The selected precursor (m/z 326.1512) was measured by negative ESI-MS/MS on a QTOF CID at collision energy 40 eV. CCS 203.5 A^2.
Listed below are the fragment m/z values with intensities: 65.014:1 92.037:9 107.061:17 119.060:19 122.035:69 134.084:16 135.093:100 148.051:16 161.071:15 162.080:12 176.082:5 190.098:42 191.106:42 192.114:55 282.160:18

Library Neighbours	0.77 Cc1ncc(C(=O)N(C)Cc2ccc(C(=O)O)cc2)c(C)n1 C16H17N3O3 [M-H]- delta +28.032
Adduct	[M-H]-
Neutral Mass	327.1583
Formula	C18H21N3O3
Smiles	Cc1ncc(C(=O)N(C)Cc2ccc(C(=O)O)cc2)c(C(C)C)n1
